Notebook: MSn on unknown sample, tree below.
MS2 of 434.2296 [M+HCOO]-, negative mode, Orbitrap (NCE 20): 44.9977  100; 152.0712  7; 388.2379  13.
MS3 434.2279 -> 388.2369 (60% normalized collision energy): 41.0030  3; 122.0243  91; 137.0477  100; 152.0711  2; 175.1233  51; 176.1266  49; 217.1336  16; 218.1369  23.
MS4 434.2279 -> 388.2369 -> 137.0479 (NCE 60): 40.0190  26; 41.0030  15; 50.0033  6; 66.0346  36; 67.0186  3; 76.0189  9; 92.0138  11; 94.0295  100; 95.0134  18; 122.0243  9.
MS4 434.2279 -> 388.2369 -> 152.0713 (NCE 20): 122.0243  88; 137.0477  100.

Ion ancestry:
C22H32N3O6- -(NO2)-> C22H32N2O4- -(C15H25NO2)-> C7H7NO2-
C22H32N3O6- -(NO2)-> C22H32N2O4- -(C14H22NO2)-> C8H10NO2-
Question: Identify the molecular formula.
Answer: C21H31N3O4
Question: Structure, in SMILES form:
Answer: COc1cccc(NC(=O)NC2CC3CCC(C2)N3C2CCOCC2)c1OC
